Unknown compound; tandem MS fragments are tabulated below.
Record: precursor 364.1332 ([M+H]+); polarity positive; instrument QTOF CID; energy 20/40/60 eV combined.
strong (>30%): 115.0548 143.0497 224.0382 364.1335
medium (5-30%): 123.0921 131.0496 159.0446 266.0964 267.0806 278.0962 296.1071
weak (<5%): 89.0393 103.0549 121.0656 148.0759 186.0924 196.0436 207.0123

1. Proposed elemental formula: C17H21N3O4S
2. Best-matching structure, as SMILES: NS(=O)(=O)c1cc(C(=O)N2CCN(C(=O)C3CC3)C2)cc2c1CCC2
